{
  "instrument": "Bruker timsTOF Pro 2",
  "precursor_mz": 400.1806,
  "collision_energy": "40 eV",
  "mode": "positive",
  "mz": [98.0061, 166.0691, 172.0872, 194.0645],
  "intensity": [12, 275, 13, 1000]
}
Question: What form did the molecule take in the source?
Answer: [M+H]+
Question: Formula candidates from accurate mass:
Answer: C20H25N5O2S (+1.1 ppm), C15H29NO11 (-1.8 ppm), C12H29N7O4S2 (+2.7 ppm); 93 CHNOPSFCl formulas within 10 ppm
Question: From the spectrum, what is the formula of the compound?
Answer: C20H25N5O2S
Question: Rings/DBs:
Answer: 11
Question: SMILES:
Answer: Cc1nc(C2CCCC2)sc1C(=O)N1CCN(c2ncccc2C(N)=O)CC1
